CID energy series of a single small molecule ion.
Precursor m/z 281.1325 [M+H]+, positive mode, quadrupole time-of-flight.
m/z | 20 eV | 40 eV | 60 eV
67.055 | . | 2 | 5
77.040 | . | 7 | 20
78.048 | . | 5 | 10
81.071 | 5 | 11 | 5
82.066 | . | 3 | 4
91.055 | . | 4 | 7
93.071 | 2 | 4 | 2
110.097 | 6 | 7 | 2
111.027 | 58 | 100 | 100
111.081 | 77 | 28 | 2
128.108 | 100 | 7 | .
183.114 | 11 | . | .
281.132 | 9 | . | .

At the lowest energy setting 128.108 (C7H14NO+) is the base peak; at the highest, 111.027 (C6H7S+) is.
Fragments	183.114 C9H15N2O2+, 128.108 C7H14NO+, 111.081 C7H11O+, 111.027 C6H7S+, 81.071 C6H9+, 77.040 C6H5+
Formula	C14H20N2O2S
Smiles	Cc1csc(CNC(=O)NC2CC23CCOCC3)c1
